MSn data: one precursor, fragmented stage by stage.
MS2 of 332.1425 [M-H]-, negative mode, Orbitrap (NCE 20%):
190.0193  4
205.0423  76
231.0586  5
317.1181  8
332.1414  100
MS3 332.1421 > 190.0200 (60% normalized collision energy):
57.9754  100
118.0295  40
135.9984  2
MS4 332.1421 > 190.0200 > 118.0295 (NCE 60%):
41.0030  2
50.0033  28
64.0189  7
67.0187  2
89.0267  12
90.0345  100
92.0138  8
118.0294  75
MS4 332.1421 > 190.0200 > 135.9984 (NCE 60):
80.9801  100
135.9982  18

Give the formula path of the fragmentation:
C17H22N3O2S- -(C8H16NO)-> C9H6N2OS- -(C2H2N2)-> C7H4OS-
Elemental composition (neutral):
C17H23N3O2S
SMILES:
COc1ccc(-c2cnc(SCCNC(=O)C(C)(C)C)[nH]2)cc1
